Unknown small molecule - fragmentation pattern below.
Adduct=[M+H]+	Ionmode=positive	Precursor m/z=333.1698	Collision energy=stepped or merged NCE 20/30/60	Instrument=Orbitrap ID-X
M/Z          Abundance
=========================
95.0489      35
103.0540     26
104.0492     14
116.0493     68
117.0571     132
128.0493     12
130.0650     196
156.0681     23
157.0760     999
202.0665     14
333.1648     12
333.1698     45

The [M+H]+ assignment implies a neutral mass of 333.1698 - 1.0073 = 332.1625 Da.
Of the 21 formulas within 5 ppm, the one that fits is C20H20N4O (-3.6 ppm, RDBE 13).
Diagnostic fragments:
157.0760 C10H9N2+, loss of C10H12N2O
130.0650 C9H8N+, loss of C11H13N3O
117.0571 C8H7N+, loss of C12H14N3O
116.0493 C8H6N+, loss of C12H15N3O
Product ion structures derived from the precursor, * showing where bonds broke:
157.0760 *Cc1ccn(-c2ccccc2)n1
The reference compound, O=C1CCCc2cc(NCc3ccn(-c4ccccc4)n3)ccc2N1, has the formula C20H20N4O.
